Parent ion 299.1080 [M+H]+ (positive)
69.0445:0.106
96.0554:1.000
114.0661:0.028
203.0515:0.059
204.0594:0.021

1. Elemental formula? C14H14N6S
2. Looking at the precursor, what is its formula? C14H15N6S+
3. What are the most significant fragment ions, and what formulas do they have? 203.0515 C10H9N3S+; 96.0554 C4H6N3+
4. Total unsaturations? 11
5. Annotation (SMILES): Cc1cc(SCc2cnn(C)n2)nc(-c2ccccn2)n1
6. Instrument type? Orbitrap ID-X
7. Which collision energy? 45% (normalized)
